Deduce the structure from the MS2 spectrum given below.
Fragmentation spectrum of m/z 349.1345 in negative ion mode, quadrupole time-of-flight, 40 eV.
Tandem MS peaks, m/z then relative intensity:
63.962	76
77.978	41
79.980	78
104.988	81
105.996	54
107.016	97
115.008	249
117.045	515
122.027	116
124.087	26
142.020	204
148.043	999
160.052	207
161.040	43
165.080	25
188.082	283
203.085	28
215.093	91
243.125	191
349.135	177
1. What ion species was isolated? [M-H]-
2. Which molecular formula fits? C16H22N4O3S
3. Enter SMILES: CCCS(=O)(=O)NC1CCN(c2nc(-c3ccccc3)no2)CC1
